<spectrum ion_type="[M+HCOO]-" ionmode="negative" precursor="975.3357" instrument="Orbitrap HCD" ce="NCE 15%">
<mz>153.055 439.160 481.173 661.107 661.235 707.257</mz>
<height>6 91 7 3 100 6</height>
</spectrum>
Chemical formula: C42H58O23. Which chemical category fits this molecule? Organic oxygen compounds / Organooxygen compounds. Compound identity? Gymnoside III. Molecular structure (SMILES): CC(=O)OCC1OC(OC(CC(=O)OCc2ccc(OC3OC(CO)C(O)C(O)C3O)cc2)(CC(C)C)C(=O)OCc2ccc(OC3OC(CO)C(O)C(O)C3O)cc2)C(O)C(O)C1O. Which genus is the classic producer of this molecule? Gymnadenia.
